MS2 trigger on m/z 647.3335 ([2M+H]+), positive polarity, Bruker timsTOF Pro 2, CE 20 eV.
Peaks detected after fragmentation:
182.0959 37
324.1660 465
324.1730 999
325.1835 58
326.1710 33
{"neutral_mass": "323.1634", "precursor_ion": "C38H43N6O4+", "formula": "C19H21N3O2", "groups": "amide; benzene ring; indole; piperidine", "smiles": "Cc1noc(C)c1C(=O)N1CCC(c2c[nH]c3ccccc23)CC1", "name": "3-[1-(3,5-dimethyl-1,2-oxazole-4-carbonyl)piperidin-4-yl]-1H-indole"}
